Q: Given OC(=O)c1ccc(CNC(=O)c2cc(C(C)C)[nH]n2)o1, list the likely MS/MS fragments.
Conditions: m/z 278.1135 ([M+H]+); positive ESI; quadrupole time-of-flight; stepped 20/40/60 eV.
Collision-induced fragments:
<moz>79.018 97.029 122.048 125.024 137.072 260.103 261.087</moz>
<abundance>160 129 26 999 282 40 30</abundance>
Ion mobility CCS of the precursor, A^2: 163.5
